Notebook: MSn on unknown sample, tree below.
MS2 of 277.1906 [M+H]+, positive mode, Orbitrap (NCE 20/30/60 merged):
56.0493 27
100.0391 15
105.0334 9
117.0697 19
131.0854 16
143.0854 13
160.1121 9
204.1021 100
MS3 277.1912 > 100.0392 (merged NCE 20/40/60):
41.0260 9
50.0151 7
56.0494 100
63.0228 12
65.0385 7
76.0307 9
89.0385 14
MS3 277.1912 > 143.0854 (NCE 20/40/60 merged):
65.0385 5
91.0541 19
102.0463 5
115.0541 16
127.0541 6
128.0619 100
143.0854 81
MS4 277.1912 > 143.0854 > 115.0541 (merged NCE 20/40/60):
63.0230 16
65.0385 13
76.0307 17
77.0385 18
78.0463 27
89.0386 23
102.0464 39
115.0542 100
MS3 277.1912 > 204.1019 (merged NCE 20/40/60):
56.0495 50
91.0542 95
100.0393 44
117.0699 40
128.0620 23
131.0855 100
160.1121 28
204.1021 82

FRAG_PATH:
C16H25N2O2+ -(C12H19N)-> C4H6NO2+
C16H25N2O2+ -(C5H14N2O2)-> C11H11+ -(C2H4)-> C9H7+
C16H25N2O2+ -(C4H11N)-> C12H14NO2+
FORMULA	C16H24N2O2
SMILES	CC(C)(C)OC(=O)N1CCC(N)(c2ccccc2)CC1
NAME	tert-butyl 4-amino-4-phenylpiperidine-1-carboxylate
